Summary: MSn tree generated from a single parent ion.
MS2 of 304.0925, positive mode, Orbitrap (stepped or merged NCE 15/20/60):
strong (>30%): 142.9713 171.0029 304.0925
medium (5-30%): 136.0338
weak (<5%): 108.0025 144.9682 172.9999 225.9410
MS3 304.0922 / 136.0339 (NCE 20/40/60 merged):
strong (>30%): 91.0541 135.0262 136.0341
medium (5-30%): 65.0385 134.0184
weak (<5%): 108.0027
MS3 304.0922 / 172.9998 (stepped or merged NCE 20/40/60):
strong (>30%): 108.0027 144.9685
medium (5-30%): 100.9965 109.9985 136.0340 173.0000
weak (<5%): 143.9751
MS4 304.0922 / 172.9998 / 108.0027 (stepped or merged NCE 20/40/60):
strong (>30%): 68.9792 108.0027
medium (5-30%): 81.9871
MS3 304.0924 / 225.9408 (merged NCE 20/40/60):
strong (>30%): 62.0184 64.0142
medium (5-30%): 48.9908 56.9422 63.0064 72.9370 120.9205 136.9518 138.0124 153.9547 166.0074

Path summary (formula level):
C17H19ClNS+, minus C9H11ClN gives C8H8S+
ADDUCT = [M+H]+
FORMULA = C17H18ClNS
SMILES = c1(Cl)ccc(SCCN2CCc3ccccc3C2)cc1
